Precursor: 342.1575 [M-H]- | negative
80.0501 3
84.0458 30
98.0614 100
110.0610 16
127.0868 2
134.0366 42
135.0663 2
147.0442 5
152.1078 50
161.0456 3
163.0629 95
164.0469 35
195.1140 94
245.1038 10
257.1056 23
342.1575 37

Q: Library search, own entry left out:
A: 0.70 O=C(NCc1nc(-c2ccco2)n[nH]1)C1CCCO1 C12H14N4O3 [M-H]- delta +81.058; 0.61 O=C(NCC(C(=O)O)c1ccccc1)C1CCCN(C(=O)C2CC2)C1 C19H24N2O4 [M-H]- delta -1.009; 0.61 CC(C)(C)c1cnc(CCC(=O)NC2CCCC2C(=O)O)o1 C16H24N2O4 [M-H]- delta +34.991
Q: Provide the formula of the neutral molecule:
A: C17H21N5O3
Q: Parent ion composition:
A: C17H20N5O3-
Q: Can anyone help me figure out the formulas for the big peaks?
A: 195.1140 C10H15N2O2-, 163.0629 C7H7N4O-, 98.0614 C5H8NO-
Q: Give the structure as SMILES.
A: C(=O)(C1CC1)N1CCCC(C(=O)NCc2nc(-c3ccco3)n[nH]2)C1
Q: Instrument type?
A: Bruker timsTOF Pro 2
Q: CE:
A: 40 eV
Q: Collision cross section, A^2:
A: 185.9
